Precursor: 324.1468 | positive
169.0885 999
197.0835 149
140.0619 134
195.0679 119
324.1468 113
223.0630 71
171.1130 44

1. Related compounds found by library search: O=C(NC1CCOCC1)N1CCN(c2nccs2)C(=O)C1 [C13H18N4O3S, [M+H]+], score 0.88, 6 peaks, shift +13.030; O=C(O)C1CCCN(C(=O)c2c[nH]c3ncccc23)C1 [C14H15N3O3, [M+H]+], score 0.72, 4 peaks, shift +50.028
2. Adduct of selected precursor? [M+H]+
3. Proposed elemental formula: C14H18FN5O3
4. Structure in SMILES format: O=C(NC1CCOCC1)N1CCN(c2ncc(F)cn2)C(=O)C1
5. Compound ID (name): 4-(5-Fluoropyrimidin-2-yl)-N-(oxan-4-yl)-3-oxopiperazine-1-carboxamide
6. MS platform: Orbitrap ID-X
7. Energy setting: NCE 20
